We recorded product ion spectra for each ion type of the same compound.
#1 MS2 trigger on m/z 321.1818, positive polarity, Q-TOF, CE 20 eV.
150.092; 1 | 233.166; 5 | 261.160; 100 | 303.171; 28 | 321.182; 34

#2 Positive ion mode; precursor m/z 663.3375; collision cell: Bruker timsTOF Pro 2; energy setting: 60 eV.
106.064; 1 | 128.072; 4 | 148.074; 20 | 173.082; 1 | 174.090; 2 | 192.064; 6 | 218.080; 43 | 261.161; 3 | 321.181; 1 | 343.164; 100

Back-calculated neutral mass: 320.1745 from 321.1818 as [M+H]+; 320.1741 from 663.3375 as [2M+Na]+.
Q: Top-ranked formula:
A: C17H24N2O4
Q: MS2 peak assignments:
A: from the [M+H]+ precursor, 303.171 C17H23N2O3+; 261.160 C15H21N2O2+; 233.166 C14H21N2O+
Q: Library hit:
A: 2-[1-(5,5-dimethyl-4,5,6,7-tetrahydro-1,2-benzoxazole-3-carbonyl)piperidin-2-yl]acetic acid
Q: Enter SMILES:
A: CC1(C)CCc2onc(C(=O)N3CCCCC3CC(=O)O)c2C1
